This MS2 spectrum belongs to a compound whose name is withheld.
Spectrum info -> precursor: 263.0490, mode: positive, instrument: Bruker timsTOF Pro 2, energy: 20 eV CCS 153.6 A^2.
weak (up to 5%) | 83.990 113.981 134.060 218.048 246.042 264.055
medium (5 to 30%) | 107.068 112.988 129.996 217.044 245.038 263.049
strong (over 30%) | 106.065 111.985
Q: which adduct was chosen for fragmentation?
[M+H]+
Neutral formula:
C12H10N2O3S
2D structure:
c1(NC(=O)c2cscn2)ccc(CC(=O)O)cc1
